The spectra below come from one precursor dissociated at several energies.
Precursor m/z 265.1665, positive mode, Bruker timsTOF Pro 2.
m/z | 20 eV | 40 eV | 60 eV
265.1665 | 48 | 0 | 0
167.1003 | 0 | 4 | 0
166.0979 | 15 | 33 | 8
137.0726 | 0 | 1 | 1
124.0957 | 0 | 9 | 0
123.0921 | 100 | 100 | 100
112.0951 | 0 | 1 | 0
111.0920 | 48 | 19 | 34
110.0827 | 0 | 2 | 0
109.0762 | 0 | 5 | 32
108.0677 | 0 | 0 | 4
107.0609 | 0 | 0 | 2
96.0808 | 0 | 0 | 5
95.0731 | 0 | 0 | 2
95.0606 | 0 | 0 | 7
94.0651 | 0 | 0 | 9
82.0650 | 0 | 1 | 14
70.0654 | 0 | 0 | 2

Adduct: [M+H]+
Fragments: 166.0979 C8H12N3O+; 123.0921 C7H11N2+; 111.0920 C6H11N2+; 109.0762 C6H9N2+; 82.0650 C5H8N+
Formula: C13H20N4O2
Smiles: Cc1nn(C)c(C)c1CNC(=O)NC1C2COCC21
